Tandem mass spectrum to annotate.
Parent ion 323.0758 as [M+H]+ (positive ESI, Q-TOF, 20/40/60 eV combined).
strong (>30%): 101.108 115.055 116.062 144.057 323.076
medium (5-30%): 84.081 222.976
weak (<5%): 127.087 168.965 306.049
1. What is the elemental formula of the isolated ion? C15H20BrN2O+
2. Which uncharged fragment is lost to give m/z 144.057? C5H12BrN2
3. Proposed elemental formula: C15H19BrN2O
4. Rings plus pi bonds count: 7
5. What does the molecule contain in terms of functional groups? amide, primary amine, benzene ring, pyrrolidine, aryl bromide
6. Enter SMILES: NCC1CCN(C(=O)C2CC2c2cccc(Br)c2)C1
7. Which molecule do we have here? 1-{1-[2-(3-bromophenyl)cyclopropanecarbonyl]pyrrolidin-3-yl}methanamine
